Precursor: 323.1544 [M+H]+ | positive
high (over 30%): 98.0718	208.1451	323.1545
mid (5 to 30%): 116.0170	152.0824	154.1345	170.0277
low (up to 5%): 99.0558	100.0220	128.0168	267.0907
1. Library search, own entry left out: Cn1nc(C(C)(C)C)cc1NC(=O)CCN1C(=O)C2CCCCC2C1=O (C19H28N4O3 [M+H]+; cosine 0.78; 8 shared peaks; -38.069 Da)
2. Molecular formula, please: C15H22N4O2S
3. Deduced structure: Cc1csc(=O)n1CCC(=O)Nc1cc(C(C)(C)C)nn1C
4. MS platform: Bruker timsTOF Pro 2
5. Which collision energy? 20/40/60 eV combined
6. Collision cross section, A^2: 181.4
